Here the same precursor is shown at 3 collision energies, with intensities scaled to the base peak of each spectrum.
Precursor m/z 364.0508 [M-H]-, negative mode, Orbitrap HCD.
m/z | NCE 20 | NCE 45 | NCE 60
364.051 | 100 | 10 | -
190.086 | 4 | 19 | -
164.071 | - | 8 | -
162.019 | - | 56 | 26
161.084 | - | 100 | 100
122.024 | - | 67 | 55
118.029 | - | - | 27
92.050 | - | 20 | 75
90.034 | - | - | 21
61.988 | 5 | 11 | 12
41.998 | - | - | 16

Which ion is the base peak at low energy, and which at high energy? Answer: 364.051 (C18H16Cl2NO3-) and 161.084 (C10H11NO-), respectively.
Fragments: 190.086 C11H12NO2-; 162.019 C8H4NO3-; 161.084 C10H11NO-; 118.029 C7H4NO-; 92.050 C6H6N-; 90.034 C6H4N-; 41.998 CNO-
Formula: C18H17Cl2NO3
Smiles: CC(C)C(=O)Nc1cccc(C(=O)OCc2ccc(Cl)c(Cl)c2)c1
Name: 3,4-dichlorobenzyl 3-(isobutyrylamino)benzoate
